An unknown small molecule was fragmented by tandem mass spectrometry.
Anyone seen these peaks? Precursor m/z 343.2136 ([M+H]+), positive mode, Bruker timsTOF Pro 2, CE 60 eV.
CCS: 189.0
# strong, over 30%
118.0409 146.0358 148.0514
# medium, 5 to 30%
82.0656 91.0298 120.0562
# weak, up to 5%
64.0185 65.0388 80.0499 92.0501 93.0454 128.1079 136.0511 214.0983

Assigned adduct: [M+H]+. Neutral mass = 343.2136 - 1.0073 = 342.2063 Da.
Accurate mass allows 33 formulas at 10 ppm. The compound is C19H26N4O2 (+2.2 ppm, 9 rings plus double bonds).
Fragment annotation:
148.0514 C7H6N3O+, loss of C12H21NO
146.0358 C7H4N3O+, loss of C12H23NO
120.0562 C6H6N3+, loss of C13H21NO2
118.0409 C6H4N3+, loss of C13H23NO2
92.0501 C6H6N+, loss of C13H21N3O2
82.0656 C5H8N+, loss of C14H19N3O2
Structural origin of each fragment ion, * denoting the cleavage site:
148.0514 *C(=O)c1cnc2c(cnn2*)c1
146.0358 *C(=O)c1cnc2c(cnn2*)c1
120.0562 *c1cnc2c(cnn2*)c1
118.0409 *c1cnc2c(cnn2*)c1
Identified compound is 1-{1-cyclopentyl-1H-pyrazolo[3,4-b]pyridine-5-carbonyl}-3-ethoxypiperidine; C19H26N4O2; O=C(c1cnc2c(cnn2C2CCCC2)c1)N1CCCC(OCC)C1
